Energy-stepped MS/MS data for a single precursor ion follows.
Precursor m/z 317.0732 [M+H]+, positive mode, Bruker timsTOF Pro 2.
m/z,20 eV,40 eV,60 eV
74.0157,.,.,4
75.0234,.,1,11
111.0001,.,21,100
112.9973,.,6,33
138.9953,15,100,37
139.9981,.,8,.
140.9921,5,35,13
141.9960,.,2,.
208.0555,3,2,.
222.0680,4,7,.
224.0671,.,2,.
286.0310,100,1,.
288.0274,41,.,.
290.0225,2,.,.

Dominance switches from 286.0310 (C12H13ClNO3S+) to 111.0001 (C6H4Cl+) across the collision energy range.
Q: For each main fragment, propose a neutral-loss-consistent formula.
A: 286.0310 C12H13ClNO3S+; 138.9953 C7H4ClO+; 111.0001 C6H4Cl+; 75.0234 C6H3+
Q: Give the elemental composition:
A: C13H17ClN2O3S
Q: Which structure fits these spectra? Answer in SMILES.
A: N(C)S(=O)(=O)CC1CCCN1C(=O)c1cccc(Cl)c1
